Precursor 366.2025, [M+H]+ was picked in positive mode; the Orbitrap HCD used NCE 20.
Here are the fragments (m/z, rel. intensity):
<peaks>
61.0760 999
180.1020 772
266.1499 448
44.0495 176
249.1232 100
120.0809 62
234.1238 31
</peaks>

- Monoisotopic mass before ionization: 365.1951
- Assign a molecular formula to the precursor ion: C18H28N3O5+
- Assign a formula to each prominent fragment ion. 266.1499 C13H20N3O3+; 180.1020 C10H14NO2+; 61.0760 C2H9N2+
- Note: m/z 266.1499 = C13H20N3O3+
- Losses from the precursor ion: C5H8O2 (a Boc group, as isobutene + CO2) to 266.1499
- Are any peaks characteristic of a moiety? 120.0809 = phenylalanine immonium
- What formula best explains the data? C18H27N3O5
- Note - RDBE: 7
- Which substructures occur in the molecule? ester; methoxy; urea; carbamate; benzene ring
- Identify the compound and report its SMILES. COC(=O)C(Cc1ccccc1)NC(=O)NCCNC(=O)OC(C)(C)C
